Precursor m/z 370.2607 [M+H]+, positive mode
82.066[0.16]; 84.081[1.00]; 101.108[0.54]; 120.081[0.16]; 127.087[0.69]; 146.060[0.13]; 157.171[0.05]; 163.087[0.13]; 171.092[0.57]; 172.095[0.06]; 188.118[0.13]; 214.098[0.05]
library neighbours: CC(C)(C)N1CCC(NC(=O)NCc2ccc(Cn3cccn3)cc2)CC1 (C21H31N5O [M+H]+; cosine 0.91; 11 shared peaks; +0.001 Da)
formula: C21H31N5O
precursor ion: C21H32N5O+
fragments: 188.118 C11H14N3+; 171.092 C11H11N2+; 146.060 C9H8NO+; 127.087 C6H11N2O+; 120.081 C8H10N+; 101.108 C5H13N2+; 84.081 C5H10N+; 82.066 C5H8N+
groups: tertiary amine, urea, benzene ring, piperidine, pyrazole
smiles: CC(C)(C)N1CCC(NC(=O)NCc2cccc(Cn3cccn3)c2)CC1
instrument: Bruker timsTOF Pro 2
collision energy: 40 eV
ccs: 185.8
